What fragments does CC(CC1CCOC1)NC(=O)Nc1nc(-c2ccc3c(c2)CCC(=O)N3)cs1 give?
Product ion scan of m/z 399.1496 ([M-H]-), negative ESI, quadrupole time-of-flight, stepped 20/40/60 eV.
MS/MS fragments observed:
**major (>30%)** 244.055; 217.044; 399.150
**moderate (5-30%)** 189.013; 190.033; 171.056; 184.064; 183.057
**minor (<5%)** 156.069
Ion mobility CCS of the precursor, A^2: 210.0
